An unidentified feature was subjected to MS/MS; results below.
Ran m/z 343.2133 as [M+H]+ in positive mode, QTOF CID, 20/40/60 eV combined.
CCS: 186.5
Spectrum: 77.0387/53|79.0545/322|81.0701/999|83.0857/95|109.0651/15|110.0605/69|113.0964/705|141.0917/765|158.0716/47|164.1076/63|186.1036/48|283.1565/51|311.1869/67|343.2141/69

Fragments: 141.0917 C8H13O2+, 113.0964 C7H13O+, 83.0857 C6H11+, 81.0701 C6H9+, 79.0545 C6H7+
Formula: C19H26N4O2
Groups: amide; methoxy; aniline nitrogen; nitrile; pyridine; piperidine
Smiles: COCCC1(C(=O)N2CCC(Nc3ccc(C#N)cn3)CC2)CCC1
Name: 6-({1-[1-(2-methoxyethyl)cyclobutanecarbonyl]piperidin-4-yl}amino)pyridine-3-carbonitrile
